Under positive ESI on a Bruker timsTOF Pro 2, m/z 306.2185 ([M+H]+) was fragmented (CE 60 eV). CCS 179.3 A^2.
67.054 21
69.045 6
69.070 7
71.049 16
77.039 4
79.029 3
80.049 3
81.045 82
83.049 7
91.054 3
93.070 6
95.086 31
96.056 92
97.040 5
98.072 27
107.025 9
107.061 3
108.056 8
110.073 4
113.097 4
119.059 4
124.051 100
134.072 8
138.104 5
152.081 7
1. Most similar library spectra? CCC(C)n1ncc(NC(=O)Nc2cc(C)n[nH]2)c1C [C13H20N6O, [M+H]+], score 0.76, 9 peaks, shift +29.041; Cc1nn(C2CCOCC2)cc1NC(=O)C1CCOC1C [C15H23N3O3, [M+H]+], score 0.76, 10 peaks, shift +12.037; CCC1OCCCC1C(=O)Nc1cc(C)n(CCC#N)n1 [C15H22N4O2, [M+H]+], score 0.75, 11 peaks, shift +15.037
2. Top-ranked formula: C17H27N3O2
3. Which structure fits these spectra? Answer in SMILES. C1(n2ncc(NC(=O)C3CCCOC3CC)c2C)CCCC1
4. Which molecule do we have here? N-(1-cyclopentyl-5-methyl-1H-pyrazol-4-yl)-2-ethyloxane-3-carboxamide
